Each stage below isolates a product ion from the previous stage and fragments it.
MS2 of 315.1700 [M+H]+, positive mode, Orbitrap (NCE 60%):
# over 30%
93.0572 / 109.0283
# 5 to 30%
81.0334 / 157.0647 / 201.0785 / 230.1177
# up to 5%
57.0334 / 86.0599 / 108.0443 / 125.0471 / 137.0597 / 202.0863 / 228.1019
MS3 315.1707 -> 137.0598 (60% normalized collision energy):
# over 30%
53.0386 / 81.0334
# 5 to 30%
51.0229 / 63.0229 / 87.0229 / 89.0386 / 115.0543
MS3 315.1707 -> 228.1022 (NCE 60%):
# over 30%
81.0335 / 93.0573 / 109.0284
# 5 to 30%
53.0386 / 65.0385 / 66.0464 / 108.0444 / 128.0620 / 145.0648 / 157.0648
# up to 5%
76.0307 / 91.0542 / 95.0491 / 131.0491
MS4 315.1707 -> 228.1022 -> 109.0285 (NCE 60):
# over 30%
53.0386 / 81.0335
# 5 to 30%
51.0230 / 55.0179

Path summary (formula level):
C18H23N2O3+ -(C10H14N2O)-> C8H9O2+
C18H23N2O3+ -(C4H9NO)-> C14H14NO2+ -(C8H9N)-> C6H5O2+
Which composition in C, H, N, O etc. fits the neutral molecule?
C18H22N2O3
Enter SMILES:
CCOc1ccc(Oc2ccc(NC(=O)C(C)CN)cc2)cc1
